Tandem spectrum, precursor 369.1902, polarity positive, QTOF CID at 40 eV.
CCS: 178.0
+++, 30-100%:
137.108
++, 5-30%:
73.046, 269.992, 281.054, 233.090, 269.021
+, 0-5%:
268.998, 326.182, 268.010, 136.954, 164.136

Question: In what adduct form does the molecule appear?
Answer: [M+Na]+
Question: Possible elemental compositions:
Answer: C18H26N4O3 (+1.4 ppm), C12H28F2N4O5 (-5.2 ppm), C18H29ClF2N2 (+6.5 ppm), C16H25F3N4O (+8.5 ppm), C13H24F2N8O (-9.1 ppm); 28 CHNOPSFCl formulas within 10 ppm
Question: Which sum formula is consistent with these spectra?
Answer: C18H26N4O3
Question: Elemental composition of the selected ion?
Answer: C18H26N4NaO3+
Question: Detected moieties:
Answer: methoxy, urea, benzene ring, pyrazole
Question: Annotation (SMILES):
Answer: c1ccc(OC)cc1OCCNC(=O)NC(C)c1c(C)nn(C)c1C
Question: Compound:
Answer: 1-[2-(3-methoxyphenoxy)ethyl]-3-[1-(1,3,5-trimethyl-1H-pyrazol-4-yl)ethyl]urea
